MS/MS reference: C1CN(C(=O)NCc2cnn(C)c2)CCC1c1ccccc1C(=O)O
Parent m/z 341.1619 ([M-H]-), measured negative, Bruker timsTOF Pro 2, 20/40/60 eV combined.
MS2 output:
<mass_to_charge>136.051 158.098 204.103 297.173 341.162</mass_to_charge>
<I>6 3 100 8 53</I>
<ion>"C6H6N3O-" "C11H12N-" "C12H14NO2-" "C17H21N4O-" "C18H21N4O3-"</ion>
Ion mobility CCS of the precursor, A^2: 178.9
